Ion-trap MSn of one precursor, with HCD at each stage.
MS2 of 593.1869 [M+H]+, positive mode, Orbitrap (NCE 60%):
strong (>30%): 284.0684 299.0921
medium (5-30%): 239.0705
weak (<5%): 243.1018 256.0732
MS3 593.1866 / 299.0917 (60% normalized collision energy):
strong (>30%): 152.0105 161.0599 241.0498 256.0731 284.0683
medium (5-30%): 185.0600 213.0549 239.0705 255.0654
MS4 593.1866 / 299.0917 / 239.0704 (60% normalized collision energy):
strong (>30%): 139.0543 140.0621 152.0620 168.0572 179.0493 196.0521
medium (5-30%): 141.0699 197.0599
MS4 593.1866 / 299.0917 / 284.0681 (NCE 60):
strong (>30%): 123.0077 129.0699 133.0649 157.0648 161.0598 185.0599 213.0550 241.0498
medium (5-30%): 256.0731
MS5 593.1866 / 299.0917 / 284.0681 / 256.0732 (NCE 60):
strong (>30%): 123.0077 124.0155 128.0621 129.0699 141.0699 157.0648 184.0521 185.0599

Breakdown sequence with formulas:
C28H33O14+, minus C11H18O9 gives C17H15O5+, minus C2H4O2 gives C15H11O3+
C28H33O14+, minus C11H18O9 gives C17H15O5+, minus CH3 gives C16H12O5+, minus CO gives C15H12O4+
Question: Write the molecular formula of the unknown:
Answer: C28H32O14
Question: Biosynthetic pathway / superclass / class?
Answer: Shikimates and Phenylpropanoids / Isoflavonoids
Question: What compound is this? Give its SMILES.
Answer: COc1ccc(-c2coc3c(OC)c(OC4OC(COC5OCC(O)(CO)C5O)C(O)C(O)C4O)ccc3c2=O)cc1
Question: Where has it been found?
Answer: Glycosmis pentaphylla
